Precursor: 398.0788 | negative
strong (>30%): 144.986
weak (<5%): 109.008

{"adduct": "[M+HCOO]-", "formula": "C15H16ClF4NO2", "fragments": "144.986 C6H3ClFO-", "smiles": "c1c(F)ccc(OCC(=O)NC2CCCC(C(F)(F)F)C2)c1Cl", "instrument": "Bruker timsTOF Pro 2", "collision_energy": "40 eV", "ccs": "183.2"}
